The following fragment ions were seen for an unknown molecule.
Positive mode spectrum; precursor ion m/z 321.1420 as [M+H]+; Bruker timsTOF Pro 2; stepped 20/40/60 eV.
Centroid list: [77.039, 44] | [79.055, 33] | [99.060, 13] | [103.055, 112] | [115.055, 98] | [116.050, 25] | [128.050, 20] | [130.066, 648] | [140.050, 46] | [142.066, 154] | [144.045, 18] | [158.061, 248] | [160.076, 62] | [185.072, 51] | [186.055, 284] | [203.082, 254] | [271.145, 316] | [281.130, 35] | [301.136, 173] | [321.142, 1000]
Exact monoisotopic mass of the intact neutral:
320.1336
Formula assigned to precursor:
C17H19F2N2O2+
Assign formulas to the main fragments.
301.136 C17H18FN2O2+, 271.145 C16H19N2O2+, 203.082 C11H11N2O2+, 186.055 C11H8NO2+, 130.066 C6H9FNO+
Fragment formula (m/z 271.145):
C16H19N2O2+
Determine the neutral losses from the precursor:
FH (hydrogen fluoride) to 301.136
What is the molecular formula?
C17H18F2N2O2
How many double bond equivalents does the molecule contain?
9
List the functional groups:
amide, benzene ring, pyridine
Putative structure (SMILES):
Cc1c(C(=O)NCC2C(C)(C)C2(F)F)c2ccccc2[nH]c1=O
